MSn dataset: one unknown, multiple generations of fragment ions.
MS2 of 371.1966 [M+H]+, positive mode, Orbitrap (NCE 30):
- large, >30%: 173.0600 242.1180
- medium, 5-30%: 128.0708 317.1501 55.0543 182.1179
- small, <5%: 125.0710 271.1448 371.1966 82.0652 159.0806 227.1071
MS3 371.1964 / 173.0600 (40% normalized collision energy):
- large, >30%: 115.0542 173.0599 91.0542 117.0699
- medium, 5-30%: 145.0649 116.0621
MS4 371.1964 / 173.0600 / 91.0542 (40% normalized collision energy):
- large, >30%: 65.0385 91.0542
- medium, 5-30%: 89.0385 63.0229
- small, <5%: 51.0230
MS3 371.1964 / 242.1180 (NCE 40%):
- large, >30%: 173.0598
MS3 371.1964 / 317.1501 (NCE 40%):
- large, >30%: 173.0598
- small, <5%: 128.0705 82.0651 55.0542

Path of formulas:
C21H27N2O4+, minus C10H18N2O2 gives C11H9O2+, minus C4H2O2 gives C7H7+
C21H27N2O4+, minus C6H11NO2 gives C15H16NO2+
C21H27N2O4+, minus C4H6 gives C17H21N2O4+
1. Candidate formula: C21H26N2O4
2. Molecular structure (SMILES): C1CC1CN(CC(=O)O)C1CC(NC(=O)c2coc3cc(C)c(C)cc23)C1
